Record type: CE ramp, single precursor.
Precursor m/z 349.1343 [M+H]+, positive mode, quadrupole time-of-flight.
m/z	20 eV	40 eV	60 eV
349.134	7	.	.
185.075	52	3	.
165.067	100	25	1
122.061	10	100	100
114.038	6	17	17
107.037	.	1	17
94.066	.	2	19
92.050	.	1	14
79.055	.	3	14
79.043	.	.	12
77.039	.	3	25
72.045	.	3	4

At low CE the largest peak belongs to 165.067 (C8H9N2O2+); by high CE, 122.061 (C7H8NO+) is largest.
- Key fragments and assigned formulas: 185.075 C8H13N2OS+, 165.067 C8H9N2O2+, 122.061 C7H8NO+, 114.038 C5H8NS+, 94.066 C6H8N+, 92.050 C6H6N+, 79.043 C5H5N+, 77.039 C6H5+
- Best-fit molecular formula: C16H20N4O3S
- Structure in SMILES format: COc1cccc(CNC(=O)N2CCOC(c3nc(C)cs3)C2)n1
